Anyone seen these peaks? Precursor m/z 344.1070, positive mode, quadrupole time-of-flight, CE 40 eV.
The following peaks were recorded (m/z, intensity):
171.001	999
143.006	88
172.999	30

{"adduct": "[M+H]+", "formula": "C16H19ClFNO4", "smiles": "Cc1cc(C(=O)N(CCC(=O)O)C2CCOCC2)c(Cl)cc1F"}
